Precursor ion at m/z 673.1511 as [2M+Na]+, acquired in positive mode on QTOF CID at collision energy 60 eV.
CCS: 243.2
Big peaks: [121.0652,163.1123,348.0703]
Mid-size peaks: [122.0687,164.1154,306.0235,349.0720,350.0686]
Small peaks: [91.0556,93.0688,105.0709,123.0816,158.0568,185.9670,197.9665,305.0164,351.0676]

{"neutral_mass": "325.0806", "formula": "C15H19NO3S2", "fragments": "348.0703 C15H19NNaO3S2+; 306.0235 C12H13NNaO3S2+; 163.1123 C11H15O+; 121.0652 C8H9O+; 105.0709 C8H9+", "diagnostic_ions": "91.0556 = benzyl/tropylium", "smiles": "Cc1ccc(CNS(=O)(=O)c2ccsc2)c(OC(C)C)c1"}
